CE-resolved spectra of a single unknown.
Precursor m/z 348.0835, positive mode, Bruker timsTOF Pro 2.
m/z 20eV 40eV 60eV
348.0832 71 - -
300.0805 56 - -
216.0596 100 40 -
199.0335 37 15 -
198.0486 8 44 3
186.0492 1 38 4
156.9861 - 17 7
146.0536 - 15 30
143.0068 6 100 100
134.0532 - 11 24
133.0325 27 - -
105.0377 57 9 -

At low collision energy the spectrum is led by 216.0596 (C10H12ClFNO+); at high energy, 143.0068 (C7H5ClF+) takes over.
What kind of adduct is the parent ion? [M+H]+
Product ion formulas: 300.0805 C14H16ClFNO3+; 216.0596 C10H12ClFNO+; 198.0486 C10H10ClFN+; 186.0492 C9H10ClFN+; 156.9861 C7H3ClFO+; 146.0536 C10H7F+; 143.0068 C7H5ClF+; 134.0532 C9H7F+
What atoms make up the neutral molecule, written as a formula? C15H19ClFNO3S
Identify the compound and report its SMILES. C(=O)(NC1CCOC1c1ccc(Cl)c(F)c1)C(O)CCSC
